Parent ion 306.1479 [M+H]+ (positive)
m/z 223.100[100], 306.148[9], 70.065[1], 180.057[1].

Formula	C15H20ClN5
Rdbe	8
Groups	tertiary amine, aniline nitrogen, benzene ring, piperazine, aryl chloride
Smiles	Cc1ccc(Cl)cc1N1CCN(Cc2nncn2C)CC1
Instrument	Orbitrap ID-X
Collision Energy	20% (normalized)
